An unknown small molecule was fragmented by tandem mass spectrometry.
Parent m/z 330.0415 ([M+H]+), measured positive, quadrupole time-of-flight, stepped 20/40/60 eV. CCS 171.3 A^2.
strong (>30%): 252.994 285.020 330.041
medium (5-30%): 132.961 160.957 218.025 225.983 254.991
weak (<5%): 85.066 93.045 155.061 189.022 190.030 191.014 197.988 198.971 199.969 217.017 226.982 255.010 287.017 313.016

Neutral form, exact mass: 329.0334. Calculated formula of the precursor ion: C13H14Cl2N3O3+. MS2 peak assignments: 285.020 C12H11Cl2N2O2+; 252.994 C11H7Cl2N2O+; 225.983 C10H6Cl2NO+. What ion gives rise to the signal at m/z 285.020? C12H11Cl2N2O2+. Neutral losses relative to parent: CH3NO (formamide (or NH3 + CO)) to 285.020. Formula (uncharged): C13H13Cl2N3O3. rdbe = 8. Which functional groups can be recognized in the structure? amide, methoxy, aniline nitrogen, benzene ring, pyrrolidine, aryl chloride. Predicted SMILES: C1(C(N)=O)CC(OC)CN1c1nc2cc(Cl)cc(Cl)c2o1.
